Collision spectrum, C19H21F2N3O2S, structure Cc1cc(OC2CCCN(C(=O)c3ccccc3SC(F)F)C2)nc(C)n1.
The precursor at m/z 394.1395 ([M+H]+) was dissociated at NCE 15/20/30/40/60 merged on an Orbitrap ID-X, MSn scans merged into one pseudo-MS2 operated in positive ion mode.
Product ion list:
++ 5–30 %: m/z 125.0708 [C6H9N2O+]; 114.0712; 42.0338 [C2H4N+]; 60.0243; 108.0027; 135.9976; 84.0442 [C4H6NO+]; 220.0792 [C12H14NOS+]; 139.0011 [C7H4FS+]; 166.9961 [C8H4FOS+]
+++ > 30 %: m/z 109.0105 [C6H5S+]; 65.0385 [C5H5+]; 137.0055 [C7H5OS+]; 270.0759 [C13H14F2NOS+]; 187.0023 [C8H5F2OS+]; 68.9792
